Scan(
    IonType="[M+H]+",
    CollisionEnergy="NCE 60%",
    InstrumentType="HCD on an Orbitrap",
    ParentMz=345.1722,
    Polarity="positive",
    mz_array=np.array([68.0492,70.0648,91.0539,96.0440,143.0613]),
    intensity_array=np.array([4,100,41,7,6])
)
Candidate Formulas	C18H21FN4O2 (+0.2 ppm), C20H25ClN2O (-1.8 ppm), C10H25FN6O4S (+2.1 ppm); 27 CHNOPSFCl formulas within 5 ppm
Formula	C18H21FN4O2
Diagnostic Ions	91.0539 = benzyl/tropylium, 70.0648 = pyrrolinium (proline/pyrrolidine immonium)
Smiles	c1nc(CC)c(F)c(OC2CCN(C(=O)NCc3ccccc3)C2)n1
Name	N-benzyl-3-[(6-ethyl-5-fluoropyrimidin-4-yl)oxy]pyrrolidine-1-carboxamide
